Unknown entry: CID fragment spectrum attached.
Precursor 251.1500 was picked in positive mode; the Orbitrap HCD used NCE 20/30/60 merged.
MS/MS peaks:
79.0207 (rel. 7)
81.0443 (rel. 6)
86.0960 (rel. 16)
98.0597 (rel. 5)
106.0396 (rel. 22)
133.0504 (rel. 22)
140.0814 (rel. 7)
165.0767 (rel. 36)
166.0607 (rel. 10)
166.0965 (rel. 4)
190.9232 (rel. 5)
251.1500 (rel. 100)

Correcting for [M+H-H2O]+, the parent compound comes out at 251.1500 + 17.0033 = 268.1533 Da.
5 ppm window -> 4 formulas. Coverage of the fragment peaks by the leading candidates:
C12H20N4O3 -0.9 ppm, 88%
C7H21ClN8O +2.2 ppm, 12%
C11H24O7 +4.0 ppm, 0%
m/z 140.0814 cannot arise from C7H21ClN8O, but from C12H20N4O3 it is readily C6H10N3O+.
C12H20N4O3 is favoured by the fragmentation data (-0.9 ppm; RDBE 5).
Can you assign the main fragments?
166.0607 C7H8N3O2+, loss of C5H11N
165.0767 C7H9N4O+, loss of C5H10O
133.0504 C6H5N4+, loss of C6H14O2
106.0396 C5H4N3+, loss of C7H15NO2
86.0960 C5H12N+, loss of C7H7N3O2
So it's COCc1ccnc(NC(=O)NC(CO)C(C)C)n1, which fits C12H20N4O3.
